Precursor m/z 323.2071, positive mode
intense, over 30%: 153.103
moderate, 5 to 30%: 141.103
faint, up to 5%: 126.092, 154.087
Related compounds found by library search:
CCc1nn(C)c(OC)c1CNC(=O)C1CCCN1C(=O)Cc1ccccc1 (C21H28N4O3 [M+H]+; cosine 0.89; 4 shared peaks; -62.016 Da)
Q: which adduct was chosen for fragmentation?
[M+H]+
Which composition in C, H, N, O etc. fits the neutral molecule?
C16H26N4O3
Which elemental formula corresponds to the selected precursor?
C16H27N4O3+
Main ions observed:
154.087 C8H12NO2+; 153.103 C8H13N2O+; 141.103 C7H13N2O+
Which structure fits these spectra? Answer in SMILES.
CCc1nn(C)c(OC)c1CNC(=O)C(CC)N1CCCC1=O
Name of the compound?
N-[(3-ethyl-5-methoxy-1-methyl-1H-pyrazol-4-yl)methyl]-2-(2-oxopyrrolidin-1-yl)butanamide
Instrument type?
Bruker timsTOF Pro 2
Energy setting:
20 eV
CCS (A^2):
176.2
